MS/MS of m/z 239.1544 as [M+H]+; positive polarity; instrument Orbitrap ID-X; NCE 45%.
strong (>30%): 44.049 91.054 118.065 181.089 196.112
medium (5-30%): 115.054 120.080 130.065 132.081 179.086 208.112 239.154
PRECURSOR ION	C16H19N2+
FRAGMENTS	196.112 C14H14N+, 181.089 C13H11N+, 179.086 C14H11+, 132.081 C9H10N+, 130.065 C9H8N+, 118.065 C8H8N+, 91.054 C7H7+, 44.049 C2H6N+
FORMULA	C16H18N2
SMILES	CN1Cc2c(N)cccc2C(c2ccccc2)C1
NAME	Nomifensine
